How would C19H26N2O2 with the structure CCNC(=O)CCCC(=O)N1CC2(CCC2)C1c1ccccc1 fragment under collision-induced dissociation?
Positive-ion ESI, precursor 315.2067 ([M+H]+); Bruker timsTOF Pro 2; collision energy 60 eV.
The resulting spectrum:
intense (>30%): [72.045 [C3H6NO+] 91.054 [C7H7+] 114.092 [C6H12NO+] 115.055 [C9H7+] 128.062 [C10H8+] 129.070 [C10H9+]]
moderate (5-30%): [77.038 [C6H5+] 116.061 [C9H8+] 127.054 [C10H7+] 141.070 [C11H9+] 142.079 [C11H10+]]
faint (<5%): [79.055 [C6H7+] 86.060 [C4H8NO+] 96.044 [C5H6NO+]]
Ion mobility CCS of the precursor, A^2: 179.1
